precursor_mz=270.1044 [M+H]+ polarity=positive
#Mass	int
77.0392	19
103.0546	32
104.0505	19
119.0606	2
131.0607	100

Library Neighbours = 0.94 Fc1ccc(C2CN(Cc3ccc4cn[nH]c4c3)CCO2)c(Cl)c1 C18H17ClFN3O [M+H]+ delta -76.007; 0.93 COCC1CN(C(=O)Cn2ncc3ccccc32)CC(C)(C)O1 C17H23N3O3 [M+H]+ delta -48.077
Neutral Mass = 269.0964
Formula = C15H12FN3O
Precursor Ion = C15H13FN3O+
Smiles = O=C(Cn1ncc2ccccc21)Nc1ccc(F)cc1
Instrument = Bruker timsTOF Pro 2
Collision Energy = 40 eV
Ccs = 161.5
